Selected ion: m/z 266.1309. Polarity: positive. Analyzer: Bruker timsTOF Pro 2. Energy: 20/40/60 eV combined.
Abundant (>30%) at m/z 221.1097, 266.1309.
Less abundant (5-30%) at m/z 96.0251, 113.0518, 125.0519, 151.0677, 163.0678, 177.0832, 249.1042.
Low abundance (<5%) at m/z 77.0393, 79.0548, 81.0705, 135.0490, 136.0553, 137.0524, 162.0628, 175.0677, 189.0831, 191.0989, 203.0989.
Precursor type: [M+H]+. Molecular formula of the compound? C13H16FN3O2. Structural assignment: NC(=O)C12CCOCC1CN(c1ncccc1F)C2.
